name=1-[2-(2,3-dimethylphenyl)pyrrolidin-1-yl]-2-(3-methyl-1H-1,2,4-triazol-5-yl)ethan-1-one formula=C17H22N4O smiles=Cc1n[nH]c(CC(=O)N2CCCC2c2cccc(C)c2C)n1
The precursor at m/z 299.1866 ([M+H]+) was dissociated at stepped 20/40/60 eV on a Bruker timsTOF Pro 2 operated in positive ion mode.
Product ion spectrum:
mz 91.055, y 77
mz 96.056, y 201
mz 105.070, y 115
mz 115.055, y 59
mz 116.062, y 33
mz 117.070, y 86
mz 119.086, y 127
mz 124.051, y 309
mz 128.063, y 74
mz 129.070, y 329
mz 131.086, y 155
mz 141.076, y 69
mz 142.079, y 36
mz 143.086, y 48
mz 144.094, y 277
mz 153.078, y 74
mz 159.117, y 670
mz 176.144, y 48
mz 193.109, y 43
mz 299.187, y 1000
CCS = 174.5
